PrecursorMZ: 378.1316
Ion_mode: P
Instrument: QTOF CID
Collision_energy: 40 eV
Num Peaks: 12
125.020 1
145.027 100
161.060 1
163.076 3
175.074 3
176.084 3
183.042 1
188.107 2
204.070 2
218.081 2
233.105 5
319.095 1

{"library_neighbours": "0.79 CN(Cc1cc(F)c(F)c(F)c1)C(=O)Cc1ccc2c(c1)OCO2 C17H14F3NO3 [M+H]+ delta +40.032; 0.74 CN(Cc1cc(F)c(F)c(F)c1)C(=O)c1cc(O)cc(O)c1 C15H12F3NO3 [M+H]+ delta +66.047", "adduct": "[M+H]+", "candidate_formulas": "C20H18F3NO3 (+1.2 ppm), C26H19NS (+1.3 ppm), C18H23N3O2S2 (+3.1 ppm), C13H15F4N7O2 (+5.3 ppm); 106 CHNOPSFCl formulas within 10 ppm", "formula": "C20H18F3NO3", "fragments": "233.105 C13H15NO3+, 145.027 C7H4F3+", "smiles": "CCc1cc2c(CN(C)Cc3cc(F)c(F)c(F)c3)cc(=O)oc2cc1O"}
